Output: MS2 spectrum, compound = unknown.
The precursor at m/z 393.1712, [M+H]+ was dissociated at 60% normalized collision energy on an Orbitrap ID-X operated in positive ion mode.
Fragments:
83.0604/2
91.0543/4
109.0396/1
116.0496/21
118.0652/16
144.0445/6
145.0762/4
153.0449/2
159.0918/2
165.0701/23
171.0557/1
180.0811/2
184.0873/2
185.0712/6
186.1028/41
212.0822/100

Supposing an [M+H]+ ion, M works out to 393.1712 - 1.0073 = 392.1639 Da.
Of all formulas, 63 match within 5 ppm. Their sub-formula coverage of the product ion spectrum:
C17H22ClFN8 -0.2 ppm, 99%
C25H20N4O +0.5 ppm, 100%
C15H18F2N10O +1.6 ppm, 100%
C17H24N6O3S +2.2 ppm, 100%
C22H21FN4O2 -2.4 ppm, 100%
Result: C25H20N4O (+0.5 ppm, RDBE 18). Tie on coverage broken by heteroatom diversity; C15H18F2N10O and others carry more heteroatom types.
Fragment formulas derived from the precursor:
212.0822 C12H10N3O+, loss of C13H11N
186.1028 C11H12N3+, loss of C14H9NO
165.0701 C13H9+, loss of C12H12N4O
116.0496 C8H6N+, loss of C17H15N3O
91.0543 C7H7+, loss of C18H14N4O; benzyl/tropylium
Matched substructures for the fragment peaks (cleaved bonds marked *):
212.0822 *C(=O)Nc1cnc(C)nc1-c1ccccc1
186.1028 *Nc1cnc(C)nc1-c1ccccc1
165.0701 *C1c2ccccc2-c2ccccc21
The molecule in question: TrkA-IN-1 (C25H20N4O), SMILES Cc1ncc(NC(=O)NC2c3ccccc3-c3ccccc32)c(-c2ccccc2)n1.
